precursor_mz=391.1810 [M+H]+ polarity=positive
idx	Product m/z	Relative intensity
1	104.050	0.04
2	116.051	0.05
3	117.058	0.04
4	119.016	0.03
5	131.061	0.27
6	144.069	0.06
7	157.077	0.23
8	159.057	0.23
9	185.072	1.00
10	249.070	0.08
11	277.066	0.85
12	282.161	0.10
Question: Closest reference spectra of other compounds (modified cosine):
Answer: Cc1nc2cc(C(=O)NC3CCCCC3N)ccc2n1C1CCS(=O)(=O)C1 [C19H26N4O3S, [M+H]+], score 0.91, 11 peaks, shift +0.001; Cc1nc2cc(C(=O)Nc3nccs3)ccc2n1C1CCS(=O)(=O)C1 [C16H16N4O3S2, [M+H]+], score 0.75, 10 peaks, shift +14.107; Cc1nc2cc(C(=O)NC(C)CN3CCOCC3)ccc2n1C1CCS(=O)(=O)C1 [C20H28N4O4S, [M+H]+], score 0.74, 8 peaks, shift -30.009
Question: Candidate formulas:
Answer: C24H23FN2O2 (-1.6 ppm), C19H26N4O3S (+3.0 ppm), C18H29Cl2FN4 (-4.1 ppm), C12H26F3N6O3P (-4.8 ppm), C16H27F5N2OS (-6.9 ppm); 105 CHNOPSFCl formulas within 10 ppm
Question: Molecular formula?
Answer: C19H26N4O3S
Question: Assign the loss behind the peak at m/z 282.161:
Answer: C2H7NO2S
Question: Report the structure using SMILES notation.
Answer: Cc1nc2cc(C(=O)N3CCCCC3CN)ccc2n1C1CCS(=O)(=O)C1
Question: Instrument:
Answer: Bruker timsTOF Pro 2
Question: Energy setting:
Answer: 60 eV
Question: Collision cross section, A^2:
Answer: 204.6
